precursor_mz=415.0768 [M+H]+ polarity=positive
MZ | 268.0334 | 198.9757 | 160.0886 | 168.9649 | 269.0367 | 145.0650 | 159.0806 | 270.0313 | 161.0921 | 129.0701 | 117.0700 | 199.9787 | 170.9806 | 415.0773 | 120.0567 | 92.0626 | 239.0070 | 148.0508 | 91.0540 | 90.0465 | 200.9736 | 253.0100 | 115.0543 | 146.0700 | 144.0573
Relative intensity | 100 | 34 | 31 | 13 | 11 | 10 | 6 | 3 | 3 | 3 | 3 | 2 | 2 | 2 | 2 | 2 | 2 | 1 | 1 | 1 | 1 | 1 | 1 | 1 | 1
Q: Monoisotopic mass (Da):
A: 414.0691
Q: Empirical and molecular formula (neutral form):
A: C19H19BrN4O2
Q: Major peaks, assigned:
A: 268.0334 C12H15BrNO+; 198.9757 C8H8BrO+; 168.9649 C7H6Br+; 159.0806 C11H11O+; 145.0650 C10H9O+
Q: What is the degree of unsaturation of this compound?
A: 12
Q: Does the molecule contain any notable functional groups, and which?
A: methoxy, tertiary amine, benzene ring, pyridine, pyrrolidine, aryl bromide
Q: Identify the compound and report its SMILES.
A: COc1ccc(Br)cc1C1CCCN1Cc1nc(-c2ccccn2)no1
Q: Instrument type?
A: Bruker timsTOF Pro 2
Q: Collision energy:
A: 20/40/60 eV combined
Q: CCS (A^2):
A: 188.9
